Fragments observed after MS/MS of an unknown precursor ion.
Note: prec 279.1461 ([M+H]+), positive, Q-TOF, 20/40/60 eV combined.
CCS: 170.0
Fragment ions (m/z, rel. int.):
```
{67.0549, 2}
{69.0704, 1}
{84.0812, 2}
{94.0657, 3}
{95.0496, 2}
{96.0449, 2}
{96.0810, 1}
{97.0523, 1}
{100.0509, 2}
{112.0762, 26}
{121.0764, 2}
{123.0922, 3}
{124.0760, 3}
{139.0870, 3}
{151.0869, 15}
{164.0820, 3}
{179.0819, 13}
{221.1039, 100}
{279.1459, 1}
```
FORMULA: C13H18N4O3
SMILES: COC(C)c1noc(Cn2cnc(C(C)C)cc2=O)n1
